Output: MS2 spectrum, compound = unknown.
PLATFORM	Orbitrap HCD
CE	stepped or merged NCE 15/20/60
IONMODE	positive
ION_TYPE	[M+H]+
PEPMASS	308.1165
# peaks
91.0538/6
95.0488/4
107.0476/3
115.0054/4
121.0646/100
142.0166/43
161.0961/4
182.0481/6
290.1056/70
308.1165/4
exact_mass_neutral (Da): 307.1088
Identify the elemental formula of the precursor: C15H19ClN3O2+
Fragment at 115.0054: C4H4ClN2+
What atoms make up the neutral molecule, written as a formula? C15H18ClN3O2
Inferred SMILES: COc1ccc(CC(C)(O)CNc2ncc(Cl)cn2)cc1
